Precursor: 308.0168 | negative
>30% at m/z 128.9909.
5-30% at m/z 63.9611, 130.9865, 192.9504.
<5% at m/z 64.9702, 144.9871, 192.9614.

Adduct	[M-H]-
Formula	C11H13ClFNO4S
Rdbe	5
Smiles	c1cc(S(=O)(=O)N(CCC)CC(=O)O)cc(Cl)c1F
Instrument	Bruker timsTOF Pro 2
Collision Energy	60 eV
Ccs	174.1
